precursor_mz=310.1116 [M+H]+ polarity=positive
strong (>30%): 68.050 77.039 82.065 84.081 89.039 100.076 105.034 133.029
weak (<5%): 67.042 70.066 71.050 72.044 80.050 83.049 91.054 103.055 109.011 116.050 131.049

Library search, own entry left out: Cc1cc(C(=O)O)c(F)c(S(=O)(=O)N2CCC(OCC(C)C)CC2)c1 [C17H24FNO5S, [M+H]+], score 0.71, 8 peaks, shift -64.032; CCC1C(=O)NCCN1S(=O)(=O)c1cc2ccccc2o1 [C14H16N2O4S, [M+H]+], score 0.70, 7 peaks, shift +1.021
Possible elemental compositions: C8H19N7O2S2 (+0.5 ppm), C15H19NO4S (+2.7 ppm), C13H21F2NOS2 (+3.4 ppm), C13H16FN5OS (-5.3 ppm), C7H15F4N5O4 (-5.5 ppm); 42 CHNOPSFCl formulas within 10 ppm
Which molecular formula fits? C15H19NO4S
Which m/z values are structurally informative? 84.081 = tetrahydropyridinium (piperidine type); 77.039 = phenyl
Putative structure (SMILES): CCOC1CCN(S(=O)(=O)c2cc3ccccc3o2)CC1
Which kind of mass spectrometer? Bruker timsTOF Pro 2
CE: 60 eV
Collision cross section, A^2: 168.8
